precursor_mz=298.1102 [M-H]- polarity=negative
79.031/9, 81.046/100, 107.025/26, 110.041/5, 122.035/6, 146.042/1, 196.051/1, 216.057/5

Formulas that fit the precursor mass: C8H22N5O3PS (-2.1 ppm), C15H14FN5O (-2.5 ppm), C15H19F2NOS (+6.5 ppm); 28 CHNOPSFCl formulas within 10 ppm. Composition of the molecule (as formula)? C15H14FN5O. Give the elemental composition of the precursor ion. C15H13FN5O-. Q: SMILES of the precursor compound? Cc1cc(NC(=O)Cc2ccn[nH]2)nn1-c1cccc(F)c1. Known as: N-[1-(3-fluorophenyl)-5-methyl-1H-pyrazol-3-yl]-2-(1H-pyrazol-5-yl)acetamide. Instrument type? Bruker timsTOF Pro 2. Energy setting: 40 eV. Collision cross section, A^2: 187.4.
